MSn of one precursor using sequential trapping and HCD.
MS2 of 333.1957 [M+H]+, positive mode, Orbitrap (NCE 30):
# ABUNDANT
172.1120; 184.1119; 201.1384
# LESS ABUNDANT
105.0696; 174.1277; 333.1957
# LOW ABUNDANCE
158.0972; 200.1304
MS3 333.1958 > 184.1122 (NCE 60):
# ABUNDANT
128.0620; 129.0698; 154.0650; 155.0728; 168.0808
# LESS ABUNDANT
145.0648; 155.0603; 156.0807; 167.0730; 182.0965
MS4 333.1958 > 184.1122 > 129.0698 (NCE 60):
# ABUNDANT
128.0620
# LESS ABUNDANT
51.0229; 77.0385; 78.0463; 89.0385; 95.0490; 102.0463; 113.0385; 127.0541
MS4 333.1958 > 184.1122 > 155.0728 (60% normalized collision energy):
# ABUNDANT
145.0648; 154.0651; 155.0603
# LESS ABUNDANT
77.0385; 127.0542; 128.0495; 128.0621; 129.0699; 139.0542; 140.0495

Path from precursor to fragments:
C22H25N2O+ -(C9H11NO)-> C13H14N+ -(C3H5N)-> C10H9+
C22H25N2O+ -(C9H11NO)-> C13H14N+ -(C2H5)-> C11H9N+
formula	C22H24N2O
smiles	CCn1cc2c3c(cccc31)CN(C(=O)Cc1ccccc1C)CC2
name	1-(1-ETHYL-1,3,4,6-TETRAHYDRO-5H-AZEPINO[5,4,3-CD]INDOL-5-YL)-2-(2-METHYLPHENYL)-1-ETHANONE
